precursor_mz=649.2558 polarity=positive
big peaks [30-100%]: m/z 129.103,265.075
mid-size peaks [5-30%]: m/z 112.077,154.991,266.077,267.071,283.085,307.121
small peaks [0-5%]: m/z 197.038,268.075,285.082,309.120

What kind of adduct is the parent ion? [2M+H]+. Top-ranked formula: C16H21ClN2O3. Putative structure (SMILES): CC(C)Oc1ccc(Cl)cc1C(=O)NCC1CCCC(=O)N1. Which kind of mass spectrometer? Bruker timsTOF Pro 2. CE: 60 eV. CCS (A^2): 238.7.
